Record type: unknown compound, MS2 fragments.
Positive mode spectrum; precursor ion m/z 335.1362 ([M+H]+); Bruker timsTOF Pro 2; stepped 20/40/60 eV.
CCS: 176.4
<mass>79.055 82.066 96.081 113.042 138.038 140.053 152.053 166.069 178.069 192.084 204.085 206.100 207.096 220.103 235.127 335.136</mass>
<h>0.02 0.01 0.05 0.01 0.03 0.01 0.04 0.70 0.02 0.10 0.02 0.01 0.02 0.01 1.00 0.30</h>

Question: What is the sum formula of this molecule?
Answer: C16H22N4S2
Question: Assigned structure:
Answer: Cc1nnc(CN2CCCC(c3nc4c(s3)CCCC4)C2)s1
